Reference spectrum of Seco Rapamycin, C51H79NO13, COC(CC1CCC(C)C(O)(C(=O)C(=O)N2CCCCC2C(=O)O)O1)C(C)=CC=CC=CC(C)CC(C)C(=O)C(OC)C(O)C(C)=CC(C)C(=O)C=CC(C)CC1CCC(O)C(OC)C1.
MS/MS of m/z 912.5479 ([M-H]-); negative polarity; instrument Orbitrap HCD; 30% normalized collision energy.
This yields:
(321.205,1000) = C19H29O4-,(101.060,738) = C5H9O2-,(168.066,488) = C8H10NO3-,(167.058,417) = C8H9NO3-,(147.117,363),(97.065,300) = C6H9O-,(261.185,293),(229.159,200)
(128.071,196) = C6H10NO2-,(590.332,162) = C32H48NO9-,(373.236,105),(293.211,105) = C18H29O3-,(253.131,91),(187.112,88) = C13H15O-,(546.346,83),(87.045,80) = C4H7O2-
(69.034,67) = C4H5O-,(259.170,59),(303.196,59) = C19H27O3-,(278.187,58)
